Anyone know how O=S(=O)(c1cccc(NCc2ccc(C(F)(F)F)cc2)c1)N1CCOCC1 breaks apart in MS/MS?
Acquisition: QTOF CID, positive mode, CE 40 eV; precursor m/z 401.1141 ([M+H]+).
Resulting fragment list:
250.084: 26 / 235.060: 4 / 233.057: 5 / 230.078: 5 / 223.073: 2 / 181.089: 6 / 159.042: 100 / 141.051: 3 / 109.045: 3 / 92.050: 2
86.060: 9
Ion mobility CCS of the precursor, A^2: 178.0
